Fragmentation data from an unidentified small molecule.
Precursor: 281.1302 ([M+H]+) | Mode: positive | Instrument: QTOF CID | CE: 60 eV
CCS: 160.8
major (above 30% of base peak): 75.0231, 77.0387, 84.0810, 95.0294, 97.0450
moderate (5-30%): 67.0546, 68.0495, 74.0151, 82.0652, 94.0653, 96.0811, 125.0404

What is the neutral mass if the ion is [M+H]+? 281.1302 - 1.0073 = 280.1229 Da.
Mass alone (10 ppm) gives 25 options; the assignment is C14H17FN2O3, error +2.2 ppm, RDBE 7.
Main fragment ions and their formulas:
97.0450 C6H6F+, loss of C8H12N2O3
95.0294 C6H4F+, loss of C8H14N2O3
84.0810 C5H10N+, loss of C9H8FNO3; tetrahydropyridinium (piperidine type)
77.0387 C6H5+, loss of C8H13FN2O3; phenyl
75.0231 C6H3+, loss of C8H15FN2O3
These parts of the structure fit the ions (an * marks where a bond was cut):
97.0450 *c1ccccc1F
95.0294 *c1ccccc1F
84.0810 *C1CCCN(*)C1
77.0387 *c1ccccc1*
Best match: NC(=O)C1CCCN(C(=O)COc2ccccc2F)C1 [C14H17FN2O3]
